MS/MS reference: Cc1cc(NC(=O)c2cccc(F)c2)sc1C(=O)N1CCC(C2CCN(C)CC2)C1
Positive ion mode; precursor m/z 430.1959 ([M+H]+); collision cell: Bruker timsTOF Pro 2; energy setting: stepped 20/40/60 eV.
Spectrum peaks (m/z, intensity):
430.1972,0.92
262.0343,1.00
195.1503,0.09
169.1707,0.28
152.1440,0.03
141.0013,0.02
123.0251,0.80
95.0301,0.12
CCS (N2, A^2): 201.8
